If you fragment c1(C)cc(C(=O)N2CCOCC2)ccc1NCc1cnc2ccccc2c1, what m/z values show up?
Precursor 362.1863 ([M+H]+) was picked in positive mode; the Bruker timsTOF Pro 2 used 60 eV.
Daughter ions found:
large: 142.066	143.073	115.055
small: 140.050	116.050
CCS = 182.5
